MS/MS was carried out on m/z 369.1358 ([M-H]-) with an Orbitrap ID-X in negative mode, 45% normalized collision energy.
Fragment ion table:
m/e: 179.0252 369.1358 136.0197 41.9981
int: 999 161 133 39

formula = C19H19FN4O3
groups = amide, benzene ring, piperidine, pyrimidine, aryl fluoride
smiles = Cn1cccc1C(=O)N1CCC(n2c(=O)[nH]c3ccc(F)cc3c2=O)CC1
